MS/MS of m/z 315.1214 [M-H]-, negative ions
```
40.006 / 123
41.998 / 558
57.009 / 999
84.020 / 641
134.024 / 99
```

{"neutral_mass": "316.1284", "candidate_formulas": "C11H25O8P (-0.1 ppm), C14H16N6O3 (+0.9 ppm), C9H17ClN10O (+3.6 ppm), C19H18F2O2 (+3.8 ppm); 25 CHNOPSFCl formulas within 5 ppm", "formula": "C14H16N6O3", "fragments": "84.020 C2H2N3O-, 41.998 CNO-, 40.006 CN2-", "diagnostic_ions": "41.998 = cyanate", "smiles": "Nc1nonc1C(=O)NN=Cc1ccc(N2CCOCC2)cc1", "instrument": "Orbitrap ID-X", "collision_energy": "NCE 60%"}
